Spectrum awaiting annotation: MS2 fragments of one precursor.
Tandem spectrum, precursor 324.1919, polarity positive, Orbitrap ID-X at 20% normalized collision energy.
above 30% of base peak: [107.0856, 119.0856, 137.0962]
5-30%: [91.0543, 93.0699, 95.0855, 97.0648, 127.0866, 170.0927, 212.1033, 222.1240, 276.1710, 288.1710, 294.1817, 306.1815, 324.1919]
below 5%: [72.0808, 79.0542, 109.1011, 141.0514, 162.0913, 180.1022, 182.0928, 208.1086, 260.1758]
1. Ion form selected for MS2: [M+H]+
2. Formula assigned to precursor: C16H26N3O4+
3. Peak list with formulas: 306.1815 C16H24N3O3+, 288.1710 C16H22N3O2+, 137.0962 C9H13O+, 119.0856 C9H11+, 107.0856 C8H11+
4. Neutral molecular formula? C16H25N3O4
5. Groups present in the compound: amide
6. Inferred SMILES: CC(C)(C)c1nnc(C(=O)NCC2CCC3(CCOCC3)O2)o1
